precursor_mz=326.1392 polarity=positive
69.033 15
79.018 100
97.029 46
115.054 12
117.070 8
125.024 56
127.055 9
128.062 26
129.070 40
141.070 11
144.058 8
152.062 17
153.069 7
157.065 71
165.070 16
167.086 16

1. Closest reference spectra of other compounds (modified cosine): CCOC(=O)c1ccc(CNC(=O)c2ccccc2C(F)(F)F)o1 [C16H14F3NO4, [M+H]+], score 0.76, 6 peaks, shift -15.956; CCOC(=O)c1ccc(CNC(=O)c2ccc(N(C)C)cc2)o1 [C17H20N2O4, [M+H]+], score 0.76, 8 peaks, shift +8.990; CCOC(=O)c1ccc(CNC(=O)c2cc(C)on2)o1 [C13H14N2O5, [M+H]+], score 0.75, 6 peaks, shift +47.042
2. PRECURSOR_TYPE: [M+H]+
3. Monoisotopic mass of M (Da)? 325.1314
4. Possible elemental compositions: C19H19NO4 (+1.6 ppm), C14H20ClN5O2 (+4.2 ppm), C15H15N7O2 (+9.8 ppm); 45 CHNOPSFCl formulas within 10 ppm
5. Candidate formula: C19H19NO4
6. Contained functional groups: carboxylic acid; amide; benzene ring; furan
7. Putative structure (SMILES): O=C(O)c1ccc(CNC(=O)C2CC23CCCc2ccccc23)o1
8. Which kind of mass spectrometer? Bruker timsTOF Pro 2
9. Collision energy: 60 eV
10. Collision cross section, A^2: 173.8
